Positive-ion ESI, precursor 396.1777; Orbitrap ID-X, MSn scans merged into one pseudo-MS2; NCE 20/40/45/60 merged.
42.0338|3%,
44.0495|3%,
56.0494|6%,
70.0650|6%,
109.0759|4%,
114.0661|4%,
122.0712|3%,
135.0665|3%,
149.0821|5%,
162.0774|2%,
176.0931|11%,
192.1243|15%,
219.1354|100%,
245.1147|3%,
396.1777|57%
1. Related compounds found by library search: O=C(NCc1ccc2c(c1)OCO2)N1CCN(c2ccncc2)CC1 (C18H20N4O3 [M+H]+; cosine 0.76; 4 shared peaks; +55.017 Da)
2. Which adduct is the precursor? [M+H]+
3. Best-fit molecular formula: C19H21N7O3
4. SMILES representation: Cc1nnc2cc(N3CCN(C(=O)Nc4ccc5c(c4)OCCO5)CC3)cnn12
5. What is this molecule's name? N-(2,3-DIHYDRO-1,4-BENZODIOXIN-6-YL)-4-{3-METHYL-[1,2,4]TRIAZOLO[4,3-B]PYRIDAZIN-7-YL}PIPERAZINE-1-CARBOXAMIDE
